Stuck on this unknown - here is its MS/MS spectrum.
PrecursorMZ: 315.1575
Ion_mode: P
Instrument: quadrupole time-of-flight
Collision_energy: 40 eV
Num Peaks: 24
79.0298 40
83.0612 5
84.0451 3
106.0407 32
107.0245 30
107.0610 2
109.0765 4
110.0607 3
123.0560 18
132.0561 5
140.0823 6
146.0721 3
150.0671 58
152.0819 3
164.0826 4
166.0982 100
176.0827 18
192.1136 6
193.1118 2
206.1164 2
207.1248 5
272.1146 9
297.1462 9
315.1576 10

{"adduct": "[M+H]+", "formula": "C15H18N6O2", "smiles": "COc1cc(C)nc(N2CCN(C(=O)c3cnccn3)CC2)n1"}
